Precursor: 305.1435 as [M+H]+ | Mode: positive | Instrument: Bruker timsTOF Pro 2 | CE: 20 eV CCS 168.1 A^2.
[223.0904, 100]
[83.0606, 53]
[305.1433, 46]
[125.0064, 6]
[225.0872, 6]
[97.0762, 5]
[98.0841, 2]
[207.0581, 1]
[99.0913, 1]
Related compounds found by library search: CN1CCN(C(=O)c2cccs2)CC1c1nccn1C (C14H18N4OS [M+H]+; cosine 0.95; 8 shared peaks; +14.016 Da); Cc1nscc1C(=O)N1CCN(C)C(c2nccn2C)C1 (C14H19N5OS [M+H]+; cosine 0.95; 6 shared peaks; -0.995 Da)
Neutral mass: 304.1358
Suggest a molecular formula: C15H20N4OS
For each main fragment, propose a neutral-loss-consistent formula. 223.0904 C11H15N2OS+, 125.0064 C6H5OS+, 83.0606 C4H7N2+
Tentative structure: Cc1ccc(C(=O)N2CCN(C)C(c3nccn3C)C2)s1
